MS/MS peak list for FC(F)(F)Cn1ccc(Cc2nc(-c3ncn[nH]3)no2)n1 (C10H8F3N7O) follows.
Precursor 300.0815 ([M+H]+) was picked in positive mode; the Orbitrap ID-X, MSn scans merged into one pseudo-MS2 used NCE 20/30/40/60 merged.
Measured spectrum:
68.0243=34 / 94.0525=40
110.0212=25 / 110.0460=99
163.0477=100 / 181.0584=88
191.0426=29 / 300.0817=84
